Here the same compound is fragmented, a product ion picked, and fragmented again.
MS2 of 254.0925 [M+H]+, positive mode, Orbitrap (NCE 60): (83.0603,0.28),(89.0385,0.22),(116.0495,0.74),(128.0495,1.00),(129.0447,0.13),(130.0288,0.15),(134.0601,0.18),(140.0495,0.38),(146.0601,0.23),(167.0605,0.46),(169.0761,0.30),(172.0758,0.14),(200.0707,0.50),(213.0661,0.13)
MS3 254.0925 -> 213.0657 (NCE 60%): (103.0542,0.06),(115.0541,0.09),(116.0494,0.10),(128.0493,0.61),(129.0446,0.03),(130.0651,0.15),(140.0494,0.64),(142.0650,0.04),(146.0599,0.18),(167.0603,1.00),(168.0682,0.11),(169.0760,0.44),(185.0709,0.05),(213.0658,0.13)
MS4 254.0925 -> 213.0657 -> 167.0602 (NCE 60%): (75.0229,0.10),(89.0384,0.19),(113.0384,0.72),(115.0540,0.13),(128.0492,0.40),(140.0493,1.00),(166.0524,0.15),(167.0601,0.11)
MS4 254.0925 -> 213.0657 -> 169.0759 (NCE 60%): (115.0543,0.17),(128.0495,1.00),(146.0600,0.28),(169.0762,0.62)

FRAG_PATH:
C14H12N3O2+ -(C2H3N)-> C12H9N2O2+ -(CH2O2)-> C11H7N2+
C14H12N3O2+ -(C2H3N)-> C12H9N2O2+ -(CO2)-> C11H9N2+
Question: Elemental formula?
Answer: C14H11N3O2
Question: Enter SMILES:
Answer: Cc1nccn1-c1cc(C(=O)O)c2ccccc2n1
